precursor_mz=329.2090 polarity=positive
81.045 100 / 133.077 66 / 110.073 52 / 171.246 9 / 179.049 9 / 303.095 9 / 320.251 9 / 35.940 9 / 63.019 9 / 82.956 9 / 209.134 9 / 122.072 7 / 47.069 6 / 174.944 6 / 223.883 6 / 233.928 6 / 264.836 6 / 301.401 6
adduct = [M+H]+
candidate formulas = C17H24N6O (+1.7 ppm), C16H29ClN4O (-3.9 ppm), C13H30ClFN4O2 (-7.3 ppm), C16H31F3OS (-9.3 ppm), C18H29FO4 (-9.9 ppm); 26 CHNOPSFCl formulas within 10 ppm
formula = C17H24N6O
fragments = 133.077 C8H9N2+, 122.072 C6H8N3+, 110.073 C5H8N3+, 81.045 C4H5N2+
smiles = CCN1C(=O)CCC(CNc2ccnc(C)n2)C1c1cnn(C)c1
instrument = Bruker timsTOF Pro 2
collision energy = 60 eV
ccs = 190.9
